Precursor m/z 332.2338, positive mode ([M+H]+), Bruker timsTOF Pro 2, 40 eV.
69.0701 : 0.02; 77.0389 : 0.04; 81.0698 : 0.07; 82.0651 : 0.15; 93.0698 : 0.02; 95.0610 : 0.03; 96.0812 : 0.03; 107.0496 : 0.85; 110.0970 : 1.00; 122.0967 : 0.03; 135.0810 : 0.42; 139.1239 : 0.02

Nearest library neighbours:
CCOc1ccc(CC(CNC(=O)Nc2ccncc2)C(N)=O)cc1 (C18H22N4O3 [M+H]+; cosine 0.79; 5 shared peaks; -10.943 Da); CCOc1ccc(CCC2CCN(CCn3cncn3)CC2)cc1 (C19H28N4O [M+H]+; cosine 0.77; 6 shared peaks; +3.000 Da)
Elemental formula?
C19H29N3O2
Assign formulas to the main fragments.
135.0810 C9H11O+; 110.0970 C7H12N+; 107.0496 C7H7O+
Elucidated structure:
CCOc1ccc(CN(C)C(=O)CNC2CCNC23CCC3)cc1
